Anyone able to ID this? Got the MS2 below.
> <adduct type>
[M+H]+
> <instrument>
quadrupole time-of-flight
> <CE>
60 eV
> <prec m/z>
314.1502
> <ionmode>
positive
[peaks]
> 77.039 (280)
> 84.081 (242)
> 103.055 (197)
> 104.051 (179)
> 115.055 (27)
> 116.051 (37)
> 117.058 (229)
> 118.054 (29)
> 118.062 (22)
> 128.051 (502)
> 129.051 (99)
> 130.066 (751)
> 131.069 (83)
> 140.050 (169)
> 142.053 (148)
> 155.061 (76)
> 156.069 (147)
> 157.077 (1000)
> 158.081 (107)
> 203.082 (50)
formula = C17H19N3O3
groups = carboxylic acid; amide; benzene ring; piperidine; pyrazole
smiles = c1ccccc1-n1cc(CC(=O)N2CCCCC2C(=O)O)cn1
